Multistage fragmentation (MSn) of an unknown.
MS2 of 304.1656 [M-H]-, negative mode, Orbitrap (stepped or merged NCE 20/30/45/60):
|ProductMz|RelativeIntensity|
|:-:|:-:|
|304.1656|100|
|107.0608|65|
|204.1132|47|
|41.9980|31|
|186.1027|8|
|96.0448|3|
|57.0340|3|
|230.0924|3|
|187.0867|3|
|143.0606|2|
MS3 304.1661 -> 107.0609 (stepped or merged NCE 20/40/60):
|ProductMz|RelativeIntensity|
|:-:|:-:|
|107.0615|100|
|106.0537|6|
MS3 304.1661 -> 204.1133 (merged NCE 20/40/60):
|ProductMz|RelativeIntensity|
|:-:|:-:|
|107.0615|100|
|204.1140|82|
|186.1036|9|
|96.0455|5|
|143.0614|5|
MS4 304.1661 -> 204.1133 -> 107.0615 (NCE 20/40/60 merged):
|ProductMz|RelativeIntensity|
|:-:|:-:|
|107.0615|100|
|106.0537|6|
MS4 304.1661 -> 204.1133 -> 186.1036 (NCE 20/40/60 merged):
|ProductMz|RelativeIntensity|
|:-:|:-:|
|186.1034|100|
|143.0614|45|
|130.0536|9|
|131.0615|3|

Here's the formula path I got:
C16H22N3O3- -(C10H15NO3)-> C6H7N2-
C16H22N3O3- -(C5H8O2)-> C11H14N3O- -(C5H7NO)-> C6H7N2-
C16H22N3O3- -(C5H8O2)-> C11H14N3O- -(H2O)-> C11H12N3-
What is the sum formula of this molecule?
C16H23N3O3
Annotated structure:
CC(C)(C)OC(=O)N1CCC(C(=O)Nc2ccccc2N)C1
